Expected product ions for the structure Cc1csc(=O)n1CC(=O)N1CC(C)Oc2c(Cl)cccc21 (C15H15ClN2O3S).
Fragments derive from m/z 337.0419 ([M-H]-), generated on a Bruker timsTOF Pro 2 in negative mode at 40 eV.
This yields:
94.0308|2 [C5H4NO-]
98.0070|24 [C4H4NS-]
126.0019|94 [C5H4NOS-]
131.0373|7
140.9984|49
153.9962|7 [C6H4NO2S-]
182.0381|100 [C9H9ClNO-]
CCS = 177.0
